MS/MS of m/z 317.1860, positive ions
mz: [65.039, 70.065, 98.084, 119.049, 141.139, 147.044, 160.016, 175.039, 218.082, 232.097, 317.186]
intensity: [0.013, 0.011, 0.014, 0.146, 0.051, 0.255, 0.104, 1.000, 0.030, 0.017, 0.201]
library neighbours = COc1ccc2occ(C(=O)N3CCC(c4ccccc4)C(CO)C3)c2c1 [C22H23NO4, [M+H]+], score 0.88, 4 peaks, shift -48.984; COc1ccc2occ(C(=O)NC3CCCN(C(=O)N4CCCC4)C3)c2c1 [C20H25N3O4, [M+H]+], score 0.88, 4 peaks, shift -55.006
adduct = [M+H]+
formula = C18H24N2O3
fragments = 218.082 C12H12NO3+, 175.039 C10H7O3+, 160.016 C9H4O3+, 147.044 C9H7O2+, 141.139 C8H17N2+, 119.049 C8H7O+
groups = amide, methoxy, tertiary amine, benzene ring, piperazine, furan
smiles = COc1ccc2occ(C(=O)N3CCN(C)CC3C(C)C)c2c1
instrument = Orbitrap ID-X
collision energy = merged NCE 20/30/60
